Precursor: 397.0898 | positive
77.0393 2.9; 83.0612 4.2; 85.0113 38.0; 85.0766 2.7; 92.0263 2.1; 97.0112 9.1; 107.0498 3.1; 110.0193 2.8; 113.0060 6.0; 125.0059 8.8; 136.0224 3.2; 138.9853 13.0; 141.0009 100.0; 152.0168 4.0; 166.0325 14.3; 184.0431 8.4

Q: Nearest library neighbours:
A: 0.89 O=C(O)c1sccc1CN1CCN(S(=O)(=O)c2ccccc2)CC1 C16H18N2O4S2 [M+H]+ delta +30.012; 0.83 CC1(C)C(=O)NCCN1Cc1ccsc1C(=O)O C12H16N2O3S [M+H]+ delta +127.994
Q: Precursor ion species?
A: [M+H]+
Q: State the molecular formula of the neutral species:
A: C17H20N2O5S2
Q: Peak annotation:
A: 184.0431 C8H10NO2S+, 166.0325 C8H8NOS+, 141.0009 C6H5O2S+, 138.9853 C6H3O2S+, 125.0059 C6H5OS+, 113.0060 C5H5OS+, 97.0112 C5H5S+, 85.0113 C4H5S+
Q: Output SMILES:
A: COc1ccc(S(=O)(=O)N2CCN(Cc3ccsc3C(=O)O)CC2)cc1
Q: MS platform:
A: Bruker timsTOF Pro 2
Q: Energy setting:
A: 60 eV
Q: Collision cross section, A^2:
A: 192.1
